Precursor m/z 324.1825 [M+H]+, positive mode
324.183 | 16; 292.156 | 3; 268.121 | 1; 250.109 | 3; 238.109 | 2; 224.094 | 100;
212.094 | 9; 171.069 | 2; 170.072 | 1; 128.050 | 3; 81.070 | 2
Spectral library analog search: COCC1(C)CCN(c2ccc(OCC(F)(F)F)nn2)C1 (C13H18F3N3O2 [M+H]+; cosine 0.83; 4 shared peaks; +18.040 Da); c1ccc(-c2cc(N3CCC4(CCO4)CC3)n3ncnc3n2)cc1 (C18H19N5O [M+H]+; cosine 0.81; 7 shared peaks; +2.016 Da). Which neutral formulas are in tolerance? C10H23ClFN9 (+1.0 ppm), C18H21N5O (+1.9 ppm), C17H26ClN3O (-3.8 ppm), C11H26N5O4P (+9.2 ppm); 22 CHNOPSFCl formulas within 10 ppm. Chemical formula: C18H21N5O. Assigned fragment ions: 292.156 C17H18N5+, 224.094 C12H10N5+, 212.094 C11H10N5+. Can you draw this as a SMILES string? COC1CCN(c2cc(-c3ccccc3)nc3ncnn23)C(C)C1. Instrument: Bruker timsTOF Pro 2. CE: 40 eV.
